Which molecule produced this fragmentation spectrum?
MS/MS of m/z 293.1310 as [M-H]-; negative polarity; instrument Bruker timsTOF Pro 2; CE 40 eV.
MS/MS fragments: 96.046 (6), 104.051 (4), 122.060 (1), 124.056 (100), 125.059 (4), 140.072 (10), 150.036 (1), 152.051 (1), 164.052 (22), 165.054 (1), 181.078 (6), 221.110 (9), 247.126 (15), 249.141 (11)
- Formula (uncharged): C15H19FN2O3
- Predicted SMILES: Cc1ccc(NC(=O)CN2CCCC2(C)C(=O)O)c(F)c1
- What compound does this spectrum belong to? 1-{[(2-fluoro-4-methylphenyl)carbamoyl]methyl}-2-methylpyrrolidine-2-carboxylic acid
